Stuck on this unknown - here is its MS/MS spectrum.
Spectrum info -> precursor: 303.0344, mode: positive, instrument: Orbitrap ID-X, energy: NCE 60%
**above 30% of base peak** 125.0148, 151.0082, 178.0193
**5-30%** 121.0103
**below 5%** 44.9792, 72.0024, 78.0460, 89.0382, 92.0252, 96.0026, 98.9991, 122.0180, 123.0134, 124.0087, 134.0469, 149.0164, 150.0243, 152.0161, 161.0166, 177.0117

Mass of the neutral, [M+H]+ basis: 303.0344 - 1.0073 = 302.0271 Da
37 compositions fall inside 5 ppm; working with C15H11ClN2OS (-3.1 ppm; RDBE 11).
Given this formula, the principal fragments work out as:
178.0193 C8H6N2OS+, loss of C7H6Cl
125.0148 C7H6Cl+, loss of C8H6N2OS; chlorobenzyl
122.0180 C7H6S+, loss of C8H6ClN2O
121.0103 C7H5S+, loss of C8H7ClN2O
89.0382 C7H5+, loss of C8H7ClN2OS
Explained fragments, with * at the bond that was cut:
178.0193 *Sc1ccc(-c2ccco2)nn1
125.0148 *Cc1cccc(Cl)c1
122.0180 *SCc1cccc(*)c1
121.0103 *SCc1cccc(*)c1
What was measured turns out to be c1(SCc2cccc(Cl)c2)ccc(-c2ccco2)nn1, i.e. C15H11ClN2OS.
Remember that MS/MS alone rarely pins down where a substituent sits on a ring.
